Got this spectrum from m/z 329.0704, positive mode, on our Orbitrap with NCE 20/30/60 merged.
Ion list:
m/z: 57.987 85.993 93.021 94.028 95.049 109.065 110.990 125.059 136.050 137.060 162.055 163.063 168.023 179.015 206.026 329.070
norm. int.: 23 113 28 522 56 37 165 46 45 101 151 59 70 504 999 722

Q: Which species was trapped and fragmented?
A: [M+H]+
Q: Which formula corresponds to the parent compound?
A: C15H12N4O3S
Q: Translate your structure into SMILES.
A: COc1cccc(OCc2nn3c(-c4ccco4)nnc3s2)c1
